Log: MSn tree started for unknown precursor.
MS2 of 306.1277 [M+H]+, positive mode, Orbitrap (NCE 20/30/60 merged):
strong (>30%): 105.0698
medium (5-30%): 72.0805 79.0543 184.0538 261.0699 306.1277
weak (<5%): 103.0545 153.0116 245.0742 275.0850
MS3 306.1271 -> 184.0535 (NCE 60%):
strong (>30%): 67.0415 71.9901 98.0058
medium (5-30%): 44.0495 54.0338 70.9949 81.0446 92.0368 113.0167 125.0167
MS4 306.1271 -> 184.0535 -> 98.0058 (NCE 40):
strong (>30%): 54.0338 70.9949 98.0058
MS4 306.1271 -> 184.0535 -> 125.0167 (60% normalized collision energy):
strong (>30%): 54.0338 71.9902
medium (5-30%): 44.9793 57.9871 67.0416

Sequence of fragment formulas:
C15H20N3O2S+ -(C8H10O)-> C7H10N3OS+ -(C2H5NO)-> C5H5N2S+
Q: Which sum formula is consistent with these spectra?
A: C15H19N3O2S
Q: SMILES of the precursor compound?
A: CNC(=O)Cn1c(CO)cnc1SCc1ccccc1C
